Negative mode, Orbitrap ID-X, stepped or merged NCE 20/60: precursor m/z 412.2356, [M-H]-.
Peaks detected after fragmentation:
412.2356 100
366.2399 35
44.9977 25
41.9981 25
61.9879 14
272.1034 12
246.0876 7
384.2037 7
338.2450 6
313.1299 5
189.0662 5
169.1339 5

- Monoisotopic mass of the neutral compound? 413.2427
- Parent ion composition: C22H30N5O3-
- Product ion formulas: 384.2037 C20H26N5O3-, 313.1299 C16H17N4O3-, 272.1034 C14H14N3O3-, 246.0876 C12H12N3O3-, 189.0662 C10H9N2O2-, 169.1339 C9H17N2O-, 41.9981 CNO-
- Interpret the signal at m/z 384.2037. C20H26N5O3-
- Parent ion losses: C2H4 (ethylene) to 384.2037
- Telltale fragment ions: 41.9981 = cyanate
- So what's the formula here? C22H31N5O3
- Index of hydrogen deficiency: 10
- Which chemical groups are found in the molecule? amide; tertiary amine; benzene ring; piperidine; pyrrolidine; pyrimidine
- Deduced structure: CCn1c(=O)[nH]c2cc(C(=O)N(C)C3CCN(C4CCN(C)CC4)C3)ccc2c1=O
